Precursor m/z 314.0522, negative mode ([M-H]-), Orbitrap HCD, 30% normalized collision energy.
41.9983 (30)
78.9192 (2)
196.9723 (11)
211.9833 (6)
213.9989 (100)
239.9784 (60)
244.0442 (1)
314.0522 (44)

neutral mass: 315.0582
formula: C12H18BrN3O2
fragments: 239.9784 C8H7BrN3O-; 213.9989 C7H9BrN3-; 41.9983 CNO-
neutral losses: C5H8O2 (a Boc group, as isobutene + CO2) to 213.9989
rdbe: 5
groups: carbamate, pyrrolidine, imidazole, aryl bromide
smiles: C(=O)(OC(C)(C)C)N1CCCC1c1ncc(Br)[nH]1
